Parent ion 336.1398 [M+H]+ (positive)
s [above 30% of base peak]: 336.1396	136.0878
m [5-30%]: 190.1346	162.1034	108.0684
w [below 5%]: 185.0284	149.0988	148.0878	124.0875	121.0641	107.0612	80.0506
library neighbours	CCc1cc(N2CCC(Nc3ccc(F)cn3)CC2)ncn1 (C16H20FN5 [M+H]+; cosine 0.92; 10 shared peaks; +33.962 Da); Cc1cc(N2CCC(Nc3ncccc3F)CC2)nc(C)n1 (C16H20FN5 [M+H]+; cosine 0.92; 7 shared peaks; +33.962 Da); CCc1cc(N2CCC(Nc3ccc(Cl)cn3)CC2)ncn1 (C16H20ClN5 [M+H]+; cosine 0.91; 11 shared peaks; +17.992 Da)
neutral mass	335.1313
candidate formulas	C8H17F4N7O3 (-1.1 ppm), C16H19ClFN5 (+3.6 ppm), C17H14FN7 (+9.1 ppm); 57 CHNOPSFCl formulas within 10 ppm
formula	C16H19ClFN5
smiles	C1CC(Nc2ncc(Cl)cc2F)CCN1c1cc(CC)ncn1
name	5-chloro-N-[1-(6-ethylpyrimidin-4-yl)piperidin-4-yl]-3-fluoropyridin-2-amine
instrument	Bruker timsTOF Pro 2
collision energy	20/40/60 eV combined
ccs	186.3
